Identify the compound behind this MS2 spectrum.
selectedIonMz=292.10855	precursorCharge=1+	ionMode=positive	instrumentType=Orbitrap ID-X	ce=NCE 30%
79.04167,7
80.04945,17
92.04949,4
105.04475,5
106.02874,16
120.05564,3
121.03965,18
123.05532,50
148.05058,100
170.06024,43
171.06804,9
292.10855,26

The [M+H]+ assignment implies a neutral mass of 292.10855 - 1.0073 = 291.1013 Da.
18 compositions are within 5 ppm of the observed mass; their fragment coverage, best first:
C8H15FN7O2P +1.3 ppm, 100%
C17H13N3O2 +1.7 ppm, 100%
C14H14FN3O3 -2.2 ppm, 100%
C9H15ClFN7O +0.7 ppm, 63%
Coverage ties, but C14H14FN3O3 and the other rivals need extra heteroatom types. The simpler C17H13N3O2 is right (+1.7 ppm; RDBE 13).
Reading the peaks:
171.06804 C11H9NO+, loss of C6H5N2O
170.06024 C11H8NO+, loss of C6H6N2O
148.05058 C7H6N3O+, loss of C10H8O
123.05532 C6H7N2O+, loss of C11H7NO
121.03965 C6H5N2O+, loss of C11H9NO
106.02874 C6H4NO+, loss of C11H10N2O
80.04945 C5H6N+, loss of C12H8N2O2
Structural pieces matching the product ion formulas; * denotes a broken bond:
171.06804 *N=Cc1c(O)ccc2ccccc12
170.06024 *N=Cc1c(O)ccc2ccccc12
148.05058 *C=NNC(=O)c1ccncc1
123.05532 *NC(=O)c1ccncc1
How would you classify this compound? Benzenoids > Naphthalenes > Naphthols and derivatives
Hence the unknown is O=C(NN=Cc1c(O)ccc2ccccc12)c1ccncc1, corresponding to C17H13N3O2.
